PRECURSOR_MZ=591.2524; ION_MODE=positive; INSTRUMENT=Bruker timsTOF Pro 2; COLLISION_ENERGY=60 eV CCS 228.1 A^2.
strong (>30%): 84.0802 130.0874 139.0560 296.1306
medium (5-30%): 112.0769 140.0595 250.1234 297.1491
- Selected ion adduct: [2M+H]+
- Formula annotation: C15H18FNO4
- Key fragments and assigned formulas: 250.1234 C14H17FNO2+, 130.0874 C6H12NO2+, 112.0769 C6H10NO+, 84.0802 C5H10N+
- Which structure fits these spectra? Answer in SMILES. COc1ccc(CC(=O)N2CCC(C)(C(=O)O)C2)cc1F
